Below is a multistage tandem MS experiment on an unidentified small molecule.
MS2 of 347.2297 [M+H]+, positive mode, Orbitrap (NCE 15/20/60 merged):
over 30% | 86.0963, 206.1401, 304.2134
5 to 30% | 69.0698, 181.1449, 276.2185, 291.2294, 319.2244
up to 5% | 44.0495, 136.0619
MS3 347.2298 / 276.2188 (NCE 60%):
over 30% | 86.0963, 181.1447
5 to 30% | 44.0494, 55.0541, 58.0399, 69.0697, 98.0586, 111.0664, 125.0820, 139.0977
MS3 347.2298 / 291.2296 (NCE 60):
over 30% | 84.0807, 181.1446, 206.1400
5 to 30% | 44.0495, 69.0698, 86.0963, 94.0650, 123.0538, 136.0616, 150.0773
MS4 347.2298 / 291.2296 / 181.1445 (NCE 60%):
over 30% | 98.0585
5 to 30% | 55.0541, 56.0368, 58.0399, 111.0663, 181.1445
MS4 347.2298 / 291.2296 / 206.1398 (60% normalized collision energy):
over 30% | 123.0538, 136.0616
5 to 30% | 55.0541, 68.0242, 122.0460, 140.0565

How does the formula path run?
C16H27N8O+, minus CN2O gives C15H27N6+, minus C6H10N2 gives C9H17N4+
1. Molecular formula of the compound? C16H26N8O
2. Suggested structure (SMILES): CCC(C)C(C(=O)Nc1n[nH]c(CCC2CCCC2)n1)n1cnnn1
